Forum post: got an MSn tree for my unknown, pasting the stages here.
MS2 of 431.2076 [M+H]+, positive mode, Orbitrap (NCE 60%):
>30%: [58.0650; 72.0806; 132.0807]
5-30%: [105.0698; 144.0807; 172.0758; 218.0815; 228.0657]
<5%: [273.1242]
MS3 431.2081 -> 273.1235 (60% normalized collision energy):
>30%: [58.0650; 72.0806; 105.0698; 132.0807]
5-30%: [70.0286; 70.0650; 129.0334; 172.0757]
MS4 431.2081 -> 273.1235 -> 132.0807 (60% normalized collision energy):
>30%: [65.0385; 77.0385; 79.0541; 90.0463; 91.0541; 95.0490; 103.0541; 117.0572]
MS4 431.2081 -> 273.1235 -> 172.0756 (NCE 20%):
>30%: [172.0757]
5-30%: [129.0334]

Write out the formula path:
C25H27N4O3+ -(C10H10N2)-> C15H17N2O3+ -(C6H7NO3)-> C9H10N+
C25H27N4O3+ -(C10H10N2)-> C15H17N2O3+ -(C4H7NO2)-> C11H10NO+
Formula: C25H26N4O3
Smiles: n1cc(C(O)=C2C(=O)C(=O)N(CCN(C)C)C2c2ccccc2)c(C)n1-c1ccccc1
